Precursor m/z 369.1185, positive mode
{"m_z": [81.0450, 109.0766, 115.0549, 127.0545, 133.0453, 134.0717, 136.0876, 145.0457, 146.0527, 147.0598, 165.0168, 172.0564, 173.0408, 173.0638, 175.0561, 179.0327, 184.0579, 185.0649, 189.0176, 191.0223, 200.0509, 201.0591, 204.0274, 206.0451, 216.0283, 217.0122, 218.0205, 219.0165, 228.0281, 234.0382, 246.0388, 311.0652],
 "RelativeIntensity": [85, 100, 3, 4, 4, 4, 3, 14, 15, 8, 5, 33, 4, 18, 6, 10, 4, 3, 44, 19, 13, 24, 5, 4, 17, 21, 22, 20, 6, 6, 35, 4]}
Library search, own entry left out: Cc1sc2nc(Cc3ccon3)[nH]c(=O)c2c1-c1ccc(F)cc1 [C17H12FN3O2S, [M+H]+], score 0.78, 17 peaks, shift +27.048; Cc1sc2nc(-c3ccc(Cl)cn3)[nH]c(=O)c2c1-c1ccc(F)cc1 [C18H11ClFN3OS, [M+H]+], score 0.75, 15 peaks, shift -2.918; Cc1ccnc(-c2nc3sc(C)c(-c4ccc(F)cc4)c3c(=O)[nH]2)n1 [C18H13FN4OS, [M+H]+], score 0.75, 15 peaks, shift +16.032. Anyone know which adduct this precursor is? [M+H]+. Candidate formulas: C19H17FN4OS (+1.4 ppm), C14H12F4N8 (-2.4 ppm), C18H19ClF2N2O2 (+2.5 ppm), C15H26Cl2N2O2S (+5.5 ppm), C14H24O9S (-7.8 ppm); 127 CHNOPSFCl formulas within 10 ppm. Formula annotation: C19H17FN4OS. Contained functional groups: benzene ring, thiophene, pyrazole, pyrimidine, aryl fluoride. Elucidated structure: n1(CC)ccc(Cc2nc3sc(C)c(-c4ccc(F)cc4)c3c(=O)[nH]2)n1. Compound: 2-[(1-ethyl-1H-pyrazol-3-yl)methyl]-5-(4-fluorophenyl)-6-methyl-3H,4H-thieno[2,3-d]pyrimidin-4-one. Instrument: Bruker timsTOF Pro 2. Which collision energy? 60 eV. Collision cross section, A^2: 185.4.
